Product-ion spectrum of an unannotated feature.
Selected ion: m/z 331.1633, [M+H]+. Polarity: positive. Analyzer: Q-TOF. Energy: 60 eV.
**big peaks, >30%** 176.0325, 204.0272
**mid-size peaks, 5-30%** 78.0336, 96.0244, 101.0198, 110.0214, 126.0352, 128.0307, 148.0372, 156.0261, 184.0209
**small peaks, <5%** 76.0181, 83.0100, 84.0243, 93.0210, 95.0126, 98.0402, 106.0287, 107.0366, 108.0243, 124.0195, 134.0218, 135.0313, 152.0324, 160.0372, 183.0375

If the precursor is [M+H]+, then M = 331.1633 - 1.0073 = 330.1560 Da.
45 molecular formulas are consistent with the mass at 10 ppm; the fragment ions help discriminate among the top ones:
C11H19FN8O3 -1.2 ppm, 97%
C16H21F3N2O2 +1.5 ppm, 100%
C14H18N8O2 +2.3 ppm, 87%
C19H20F2N2O +5.0 ppm, 89%
Record: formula C16H21F3N2O2; mass accuracy +1.5 ppm; RDBE 6; chosen by fragment support.
Explained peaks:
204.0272 C8H5F3NO2+, loss of C8H17N
184.0209 C8H4F2NO2+, loss of C8H18FN
176.0325 C7H5F3NO+, loss of C9H17NO
156.0261 C7H4F2NO+, loss of C9H18FNO
148.0372 C6H5F3N+, loss of C10H17NO2
128.0307 C6H4F2N+, loss of C10H18FNO2
93.0210 C5H3NO+, loss of C11H19F3NO
83.0100 C2H2F3+, loss of C14H20N2O2
78.0336 C5H4N+, loss of C11H18F3NO2
Substructures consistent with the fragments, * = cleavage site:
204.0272 *C(=O)c1cccn(CC(F)(F)F)c1=O
176.0325 *c1cccn(CC(F)(F)F)c1=O
93.0210 *c1cccn(*)c1=O
83.0100 *CC(F)(F)F
Spectrum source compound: CC1CC(C)C(C)N(C(=O)c2cccn(CC(F)(F)F)c2=O)C1, C16H21F3N2O2.
